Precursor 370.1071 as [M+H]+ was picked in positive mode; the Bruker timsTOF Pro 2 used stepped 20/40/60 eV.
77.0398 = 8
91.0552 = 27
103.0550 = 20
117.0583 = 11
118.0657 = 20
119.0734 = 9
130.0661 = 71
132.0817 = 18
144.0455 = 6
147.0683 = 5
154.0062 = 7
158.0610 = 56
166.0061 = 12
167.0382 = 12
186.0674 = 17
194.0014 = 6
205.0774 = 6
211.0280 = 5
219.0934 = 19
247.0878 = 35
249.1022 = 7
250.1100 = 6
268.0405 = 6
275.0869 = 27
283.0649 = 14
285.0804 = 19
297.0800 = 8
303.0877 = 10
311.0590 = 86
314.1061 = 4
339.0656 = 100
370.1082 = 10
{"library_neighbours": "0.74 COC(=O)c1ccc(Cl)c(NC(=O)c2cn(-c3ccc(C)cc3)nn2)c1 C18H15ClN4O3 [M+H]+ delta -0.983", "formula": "C18H16ClN5O2", "fragments": "339.0656 C17H12ClN4O2+, 118.0657 C8H8N+, 91.0552 C7H7+", "smiles": "c1c(C(=O)Nc2cc(C(=O)NC)ccc2Cl)nnn1-c1cccc(C)c1"}
